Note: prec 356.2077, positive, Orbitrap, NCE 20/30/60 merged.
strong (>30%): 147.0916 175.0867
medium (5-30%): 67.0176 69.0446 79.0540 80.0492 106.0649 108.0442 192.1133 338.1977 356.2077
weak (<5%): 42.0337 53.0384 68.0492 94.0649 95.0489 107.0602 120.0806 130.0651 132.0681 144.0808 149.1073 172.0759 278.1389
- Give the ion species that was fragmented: [M+H]+
- Top-ranked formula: C19H25N5O2
- Structural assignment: Cc1nc(C2CC2)nc(C)c1C(=O)NC1CC(Cn2cccn2)CC1O
